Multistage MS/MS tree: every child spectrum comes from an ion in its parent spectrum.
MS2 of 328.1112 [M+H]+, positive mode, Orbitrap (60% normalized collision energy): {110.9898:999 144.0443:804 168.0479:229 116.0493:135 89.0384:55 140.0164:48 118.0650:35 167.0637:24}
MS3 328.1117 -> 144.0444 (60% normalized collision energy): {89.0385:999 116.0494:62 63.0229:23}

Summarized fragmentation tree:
C17H18N3O2S+ -(C8H12N2OS)-> C9H6NO+
1. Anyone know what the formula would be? C17H17N3O2S
2. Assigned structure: O=C(NCCCNC(=O)c1cccs1)c1cc2ccccc2[nH]1
3. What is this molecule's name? N-{3-[(thiophen-2-ylcarbonyl)amino]propyl}-1H-indole-2-carboxamide
